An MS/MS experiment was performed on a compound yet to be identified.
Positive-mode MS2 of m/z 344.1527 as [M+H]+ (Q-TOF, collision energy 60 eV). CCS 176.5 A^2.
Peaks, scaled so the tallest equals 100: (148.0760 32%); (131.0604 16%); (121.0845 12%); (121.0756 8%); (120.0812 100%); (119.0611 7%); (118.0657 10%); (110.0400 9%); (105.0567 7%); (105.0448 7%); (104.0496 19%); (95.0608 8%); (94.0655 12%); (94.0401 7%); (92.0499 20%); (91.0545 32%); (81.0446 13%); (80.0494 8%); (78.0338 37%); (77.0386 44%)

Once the [M+H]+ adduct is accounted for, M = 344.1527 - 1.0073 = 343.1454 Da.
formula_candidates=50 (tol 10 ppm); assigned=C17H18FN5O2; error=+2.8 ppm; rdbe=11
So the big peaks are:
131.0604 C8H7N2+, loss of C9H12FN3O2
104.0496 C7H6N+, loss of C10H13FN4O2
92.0499 C6H6N+, loss of C11H13FN4O2
81.0446 C4H5N2+, loss of C13H14FN3O2
77.0386 C6H5+, loss of C11H14FN5O2; phenyl
Portions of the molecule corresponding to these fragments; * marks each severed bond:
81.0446 *c1ccc(*)nn1
Identified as Fc1ccc(NC(C)=O)cc1NC(=O)c1ccc(N2CCCC2)nn1 (molecular formula C17H18FN5O2).
